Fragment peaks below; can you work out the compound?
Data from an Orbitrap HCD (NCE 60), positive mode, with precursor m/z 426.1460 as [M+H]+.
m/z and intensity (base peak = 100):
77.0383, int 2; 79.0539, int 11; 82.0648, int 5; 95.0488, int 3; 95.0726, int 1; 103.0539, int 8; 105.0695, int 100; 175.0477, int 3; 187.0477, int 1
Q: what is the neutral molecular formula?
C20H22F3N3O2S
Resolved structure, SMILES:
O=S(=O)(CCc1ccccc1)N1CCC2CN(c3ccc(C(F)(F)F)cn3)CC21
